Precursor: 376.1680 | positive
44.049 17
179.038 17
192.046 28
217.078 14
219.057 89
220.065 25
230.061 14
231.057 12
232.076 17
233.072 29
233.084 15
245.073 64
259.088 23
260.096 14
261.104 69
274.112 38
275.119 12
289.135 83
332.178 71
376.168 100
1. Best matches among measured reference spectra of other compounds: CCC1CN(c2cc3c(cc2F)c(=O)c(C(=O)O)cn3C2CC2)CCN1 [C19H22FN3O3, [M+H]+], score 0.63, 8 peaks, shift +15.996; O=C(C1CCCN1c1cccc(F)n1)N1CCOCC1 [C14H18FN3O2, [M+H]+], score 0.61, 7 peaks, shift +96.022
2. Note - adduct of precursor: [M+H]+
3. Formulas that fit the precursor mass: C12H19F6N7 (+0.3 ppm), C20H26NO4P (+2.1 ppm), C11H24ClF2N7O3 (+2.7 ppm), C19H22FN3O4 (+3.4 ppm); 42 CHNOPSFCl formulas within 5 ppm
4. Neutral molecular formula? C19H22FN3O4
5. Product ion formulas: 332.178 C18H23FN3O2+, 289.135 C16H18FN2O2+, 219.057 C11H8FN2O2+
6. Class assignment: Quinolines and derivatives / Quinoline carboxylic acids
7. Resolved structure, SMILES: COc1c(N2CCNC(C)C2)c(F)cc2c(=O)c(C(=O)O)cn(C3CC3)c12
8. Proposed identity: Gatifloxacin
9. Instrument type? Orbitrap ID-X
10. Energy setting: stepped or merged NCE 20/30/60
